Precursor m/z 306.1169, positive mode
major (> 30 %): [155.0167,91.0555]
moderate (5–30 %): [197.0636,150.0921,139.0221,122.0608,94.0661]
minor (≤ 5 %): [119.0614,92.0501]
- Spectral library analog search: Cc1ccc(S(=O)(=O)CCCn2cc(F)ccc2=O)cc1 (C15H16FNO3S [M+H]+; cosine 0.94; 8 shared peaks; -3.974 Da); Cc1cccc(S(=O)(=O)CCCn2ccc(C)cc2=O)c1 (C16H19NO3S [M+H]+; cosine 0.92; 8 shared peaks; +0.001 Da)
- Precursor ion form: [M+H]+
- Empirical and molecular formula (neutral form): C16H19NO3S
- State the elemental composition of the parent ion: C16H20NO3S+
- Annotate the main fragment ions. 155.0167 C7H7O2S+; 150.0921 C9H12NO+; 91.0555 C7H7+
- Structure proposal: c1cn(CCCS(=O)(=O)c2ccc(C)cc2)c(=O)cc1C
- Which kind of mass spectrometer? Bruker timsTOF Pro 2
- Energy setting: 40 eV
